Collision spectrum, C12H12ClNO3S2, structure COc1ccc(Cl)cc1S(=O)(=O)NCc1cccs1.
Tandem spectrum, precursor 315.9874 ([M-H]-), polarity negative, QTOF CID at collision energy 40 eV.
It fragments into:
64.9683 5; 77.9654 4 = NO2S-;
82.9954 100 = C4H3S-; 111.0010 34 = C6H4Cl-;
125.9879 3 = C6H3ClO-; 126.9997 6;
141.0002 4 = C6H5O2S-; 141.9837 15;
174.9610 4 = C6H4ClO2S-; 174.9649 2;
189.9775 6; 219.9886 8 = C10H6NOS2-
Ion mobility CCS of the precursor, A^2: 165.5
